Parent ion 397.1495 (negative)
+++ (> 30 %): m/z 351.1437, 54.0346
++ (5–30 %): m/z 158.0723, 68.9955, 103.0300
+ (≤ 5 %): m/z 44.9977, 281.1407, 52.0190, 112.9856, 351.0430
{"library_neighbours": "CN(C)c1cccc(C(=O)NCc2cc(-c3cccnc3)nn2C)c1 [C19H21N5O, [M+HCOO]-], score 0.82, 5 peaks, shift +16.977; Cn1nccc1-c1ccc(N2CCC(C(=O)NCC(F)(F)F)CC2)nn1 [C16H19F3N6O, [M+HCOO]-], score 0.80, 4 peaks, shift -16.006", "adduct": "[M+HCOO]-", "formula": "C17H19F3N4O", "fragments": "351.1437 C17H18F3N4O-; 158.0723 C9H8N3-; 68.9955 CF3-", "groups": "amide, pyridine, pyrazole, trifluoromethyl", "smiles": "C(=O)(NC1(C(F)(F)F)CCCCC1)c1cc(-c2cccnc2)nn1C", "instrument": "Orbitrap ID-X, MSn scans merged into one pseudo-MS2", "collision_energy": "stepped or merged NCE 15/20/40/60"}
